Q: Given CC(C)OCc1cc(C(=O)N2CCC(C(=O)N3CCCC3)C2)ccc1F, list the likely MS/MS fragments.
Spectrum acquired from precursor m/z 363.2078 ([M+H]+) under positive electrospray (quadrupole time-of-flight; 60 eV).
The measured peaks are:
<pre>
83.0302 16
89.0396 2
107.0299 26
109.0456 100
137.0406 90
153.0353 7
195.0828 3
</pre>
CCS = 193.0
